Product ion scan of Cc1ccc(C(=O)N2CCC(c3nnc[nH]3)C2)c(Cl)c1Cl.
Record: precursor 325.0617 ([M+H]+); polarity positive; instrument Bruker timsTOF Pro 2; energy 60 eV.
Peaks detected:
89.0398;15 C7H5+|99.0015;10|123.0008;62 C7H4Cl+|126.0077;3|132.9635;5|158.9771;100 C7H5Cl2+|186.9732;29 C8H5Cl2O+
Ion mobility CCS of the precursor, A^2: 170.7
